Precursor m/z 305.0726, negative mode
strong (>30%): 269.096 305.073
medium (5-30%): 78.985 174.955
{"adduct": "[M+Cl]-", "formula": "C12H18N2O3S", "fragments": "269.096 C12H17N2O3S-; 78.985 CH3O2S-", "neutral_losses": "ClH (hydrogen chloride) to 269.096", "groups": "sulfone; alcohol; pyridine", "smiles": "CS(=O)(=O)c1ccc(NCC2(O)CCCC2)nc1", "instrument": "Orbitrap ID-X", "collision_energy": "stepped or merged NCE 15/20/60"}
